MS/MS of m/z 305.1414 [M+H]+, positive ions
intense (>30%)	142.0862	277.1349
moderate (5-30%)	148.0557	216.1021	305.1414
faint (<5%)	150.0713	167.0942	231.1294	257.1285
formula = C15H17FN4O2
fragments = 142.0862 C7H12NO2+
groups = carboxylic acid; tertiary amine; benzene ring; piperidine; aryl fluoride
smiles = O=C(O)C1CCN(Cc2cnnn2-c2ccccc2F)CC1
instrument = Orbitrap ID-X
collision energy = NCE 15
